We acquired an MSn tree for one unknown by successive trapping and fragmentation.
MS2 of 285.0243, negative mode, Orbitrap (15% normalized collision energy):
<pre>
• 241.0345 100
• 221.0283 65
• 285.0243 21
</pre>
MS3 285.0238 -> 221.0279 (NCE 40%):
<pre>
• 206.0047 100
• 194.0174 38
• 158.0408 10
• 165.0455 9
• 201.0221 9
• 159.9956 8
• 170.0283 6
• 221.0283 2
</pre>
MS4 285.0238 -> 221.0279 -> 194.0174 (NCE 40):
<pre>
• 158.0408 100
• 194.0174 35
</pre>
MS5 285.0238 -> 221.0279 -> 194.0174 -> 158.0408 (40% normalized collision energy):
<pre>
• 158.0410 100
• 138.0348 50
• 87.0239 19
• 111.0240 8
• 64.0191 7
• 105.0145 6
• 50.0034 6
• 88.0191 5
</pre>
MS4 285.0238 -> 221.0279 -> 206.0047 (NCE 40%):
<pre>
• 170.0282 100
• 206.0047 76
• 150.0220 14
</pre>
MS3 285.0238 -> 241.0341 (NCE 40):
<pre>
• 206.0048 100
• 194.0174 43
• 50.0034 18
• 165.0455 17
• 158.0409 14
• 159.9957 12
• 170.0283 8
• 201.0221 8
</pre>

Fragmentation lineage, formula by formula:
C12H8ClF2N2O2- -(CHFO2)-> C11H7ClFN2- -(CHN)-> C10H6ClFN- -(ClH)-> C10H5FN-
C12H8ClF2N2O2- -(CHFO2)-> C11H7ClFN2- -(CH3)-> C10H4ClFN2-
C12H8ClF2N2O2- -(CO2)-> C11H8ClF2N2-
{"adduct": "[M-H]-", "formula": "C12H9ClF2N2O2", "name": "1-(3-chlorophenyl)-5-(difluoromethyl)-3-methyl-1H-pyrazole-4-carboxylic acid", "smiles": "Cc1nn(-c2cccc(Cl)c2)c(C(F)F)c1C(=O)O"}
